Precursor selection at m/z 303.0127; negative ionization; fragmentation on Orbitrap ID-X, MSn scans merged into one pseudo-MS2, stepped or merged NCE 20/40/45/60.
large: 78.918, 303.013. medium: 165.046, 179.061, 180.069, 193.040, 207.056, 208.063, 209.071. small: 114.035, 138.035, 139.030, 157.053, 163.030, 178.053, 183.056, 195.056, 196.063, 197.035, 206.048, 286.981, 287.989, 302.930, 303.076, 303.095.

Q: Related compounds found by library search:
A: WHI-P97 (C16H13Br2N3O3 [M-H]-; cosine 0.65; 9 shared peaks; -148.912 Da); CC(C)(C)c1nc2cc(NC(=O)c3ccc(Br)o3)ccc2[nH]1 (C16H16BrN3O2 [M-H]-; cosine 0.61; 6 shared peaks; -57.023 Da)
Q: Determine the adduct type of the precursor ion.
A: [M-H]-
Q: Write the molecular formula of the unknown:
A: C14H13BrN2O
Q: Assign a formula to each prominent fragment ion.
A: 209.071 C13H9N2O-; 208.063 C13H8N2O-; 207.056 C13H7N2O-; 180.069 C12H8N2-; 179.061 C12H7N2-; 78.918 Br-
Q: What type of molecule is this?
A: Phenylpropanes
Q: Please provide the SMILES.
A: CC(C)(C)c1cc(C=C(C#N)C#N)cc(Br)c1O
